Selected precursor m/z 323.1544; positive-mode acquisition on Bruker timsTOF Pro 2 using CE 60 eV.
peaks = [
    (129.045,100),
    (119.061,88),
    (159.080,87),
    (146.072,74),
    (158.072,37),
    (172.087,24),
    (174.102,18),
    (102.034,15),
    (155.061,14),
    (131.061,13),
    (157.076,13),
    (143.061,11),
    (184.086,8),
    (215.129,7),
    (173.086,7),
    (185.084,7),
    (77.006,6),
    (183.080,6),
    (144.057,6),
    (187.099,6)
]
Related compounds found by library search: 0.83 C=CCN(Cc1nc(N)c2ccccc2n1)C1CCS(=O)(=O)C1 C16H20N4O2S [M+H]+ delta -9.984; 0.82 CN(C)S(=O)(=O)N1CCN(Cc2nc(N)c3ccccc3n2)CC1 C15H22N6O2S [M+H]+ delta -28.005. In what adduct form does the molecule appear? [M+H]+. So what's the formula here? C15H22N4O2S. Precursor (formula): C15H23N4O2S+. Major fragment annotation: 158.072 C9H8N3+, 146.072 C8H8N3+, 129.045 C8H5N2+. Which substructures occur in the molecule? sulfone, tertiary amine, benzene ring, pyrimidine. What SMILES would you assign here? CCS(=O)(=O)CC(C)N(C)Cc1nc(N)c2ccccc2n1. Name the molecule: 2-({[1-(ethanesulfonyl)propan-2-yl](methyl)amino}methyl)quinazolin-4-amine.
